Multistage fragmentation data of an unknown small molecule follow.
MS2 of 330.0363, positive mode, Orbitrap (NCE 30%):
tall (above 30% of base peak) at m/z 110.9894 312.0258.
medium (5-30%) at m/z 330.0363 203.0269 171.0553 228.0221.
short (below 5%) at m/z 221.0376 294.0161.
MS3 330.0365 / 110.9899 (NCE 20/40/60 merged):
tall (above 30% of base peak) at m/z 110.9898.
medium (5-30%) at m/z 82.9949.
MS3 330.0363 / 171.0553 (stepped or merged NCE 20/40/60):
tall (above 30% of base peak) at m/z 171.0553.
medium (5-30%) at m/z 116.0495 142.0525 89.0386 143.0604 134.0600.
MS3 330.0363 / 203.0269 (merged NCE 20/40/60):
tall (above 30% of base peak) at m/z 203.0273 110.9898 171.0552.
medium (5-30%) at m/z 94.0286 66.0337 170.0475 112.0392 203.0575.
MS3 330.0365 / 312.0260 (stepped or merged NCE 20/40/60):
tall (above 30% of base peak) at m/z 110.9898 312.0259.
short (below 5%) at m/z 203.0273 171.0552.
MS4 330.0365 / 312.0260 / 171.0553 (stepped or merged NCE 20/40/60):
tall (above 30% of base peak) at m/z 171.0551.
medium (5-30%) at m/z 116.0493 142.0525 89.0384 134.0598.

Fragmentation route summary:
C15H12N3O2S2+, minus C10H9N3OS gives C5H3OS+
C15H12N3O2S2+, minus C5H5NOS gives C10H7N2OS+
C15H12N3O2S2+, minus H2O gives C15H10N3OS2+
{"adduct": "[M+H]+", "formula": "C15H11N3O2S2", "smiles": "O=C(Nc1cccc(NC(=O)c2cccs2)n1)c1cccs1"}
